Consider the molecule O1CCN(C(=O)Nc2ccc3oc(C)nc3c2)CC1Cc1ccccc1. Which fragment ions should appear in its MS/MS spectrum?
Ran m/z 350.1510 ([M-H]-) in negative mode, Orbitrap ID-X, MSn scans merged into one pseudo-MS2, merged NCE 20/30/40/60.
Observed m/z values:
data = {41.9984: (24, "CNO-"), 66.0344: (16, "C4H4N-"), 84.0450: (35, "C4H6NO-"), 91.0550: (32, "C7H7-"), 147.0563: (26, "C8H7N2O-"), 173.0355: (100, "C9H5N2O2-"), 176.1074: (20, "C11H14NO-"), 350.1504: (25, "C20H20N3O3-")}
